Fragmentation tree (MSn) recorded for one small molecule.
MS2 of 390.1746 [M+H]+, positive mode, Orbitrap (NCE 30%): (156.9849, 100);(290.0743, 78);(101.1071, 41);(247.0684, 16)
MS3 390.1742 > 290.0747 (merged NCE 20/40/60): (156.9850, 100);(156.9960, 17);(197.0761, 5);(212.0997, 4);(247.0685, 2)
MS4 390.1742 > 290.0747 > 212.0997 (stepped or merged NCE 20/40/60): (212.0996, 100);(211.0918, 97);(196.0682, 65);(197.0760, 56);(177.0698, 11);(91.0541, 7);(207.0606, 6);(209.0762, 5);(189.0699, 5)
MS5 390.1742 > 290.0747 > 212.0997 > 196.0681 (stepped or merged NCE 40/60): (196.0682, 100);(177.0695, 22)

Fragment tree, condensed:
C21H26ClFN3O+ -(C5H12N2)-> C16H14ClFNO+
- Based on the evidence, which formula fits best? C21H25ClFN3O
- Give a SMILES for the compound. Cc1ccc(C(CNC(=O)c2c(F)cccc2Cl)N2CCN(C)CC2)cc1
